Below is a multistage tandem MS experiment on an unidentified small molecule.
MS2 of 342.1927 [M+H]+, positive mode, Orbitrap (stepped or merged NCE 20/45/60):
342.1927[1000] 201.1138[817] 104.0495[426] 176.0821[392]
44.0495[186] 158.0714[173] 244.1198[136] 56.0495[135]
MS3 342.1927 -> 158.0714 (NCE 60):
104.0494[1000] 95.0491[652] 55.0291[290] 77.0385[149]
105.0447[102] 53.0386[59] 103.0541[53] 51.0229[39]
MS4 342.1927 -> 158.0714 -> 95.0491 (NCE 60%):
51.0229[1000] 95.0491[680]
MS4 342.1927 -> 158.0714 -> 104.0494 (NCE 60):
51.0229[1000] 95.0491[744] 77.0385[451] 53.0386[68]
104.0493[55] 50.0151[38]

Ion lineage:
C18H24N5O2+ -(C9H16N2O2)-> C9H8N3+ -(C2H2N2)-> C7H6N+
Formula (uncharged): C18H23N5O2. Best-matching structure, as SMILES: C1(NC(=O)N2CCn3c(nnc3-c3ccccc3)C2)CCC(O)CC1.
